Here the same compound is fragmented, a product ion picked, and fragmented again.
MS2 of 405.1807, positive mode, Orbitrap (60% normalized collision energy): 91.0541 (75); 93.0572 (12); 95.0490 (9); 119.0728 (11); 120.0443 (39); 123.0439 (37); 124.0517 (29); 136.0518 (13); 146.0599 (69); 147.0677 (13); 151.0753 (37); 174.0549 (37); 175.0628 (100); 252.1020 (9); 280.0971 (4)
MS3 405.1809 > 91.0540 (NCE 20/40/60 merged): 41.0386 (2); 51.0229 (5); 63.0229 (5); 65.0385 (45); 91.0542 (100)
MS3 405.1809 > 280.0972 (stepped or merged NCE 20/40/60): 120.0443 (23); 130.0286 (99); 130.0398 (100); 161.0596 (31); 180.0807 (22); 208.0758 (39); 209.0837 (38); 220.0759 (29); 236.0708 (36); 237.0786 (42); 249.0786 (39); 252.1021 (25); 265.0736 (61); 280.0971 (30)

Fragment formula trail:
C24H25N2O4+ -(C17H18N2O4)-> C7H7+
C24H25N2O4+ -(C7H11NO)-> C17H14NO3+
{"adduct": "[M+H]+", "formula": "C24H24N2O4", "smiles": "COc1ccc(OC(C)C(=O)Nc2ccccc2C(=O)NCc2ccccc2)cc1", "name": "N-benzyl-2-{[2-(4-methoxyphenoxy)propanoyl]amino}benzamide"}
